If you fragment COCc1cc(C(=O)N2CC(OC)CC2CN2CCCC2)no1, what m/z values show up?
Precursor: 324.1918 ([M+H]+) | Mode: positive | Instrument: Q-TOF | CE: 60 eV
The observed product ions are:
67.054	4	C5H7+
68.049	3	C4H6N+
70.065	3	C4H8N+
80.049	17	C5H6N+
82.029	3	C4H4NO+
82.065	6	C5H8N+
84.081	9	C5H10N+
94.065	3	C6H8N+
97.065	5	C6H9O+
98.060	5	C5H8NO+
108.045	16	C6H6NO+
108.081	7	C7H10N+
110.097	4	C7H12N+
112.039	3	C5H6NO2+
120.082	6	C8H10N+
128.108	3	C7H14NO+
134.096	4	C9H12N+
136.113	3	C9H14N+
140.035	100	C6H6NO3+
253.118	3	C12H17N2O4+
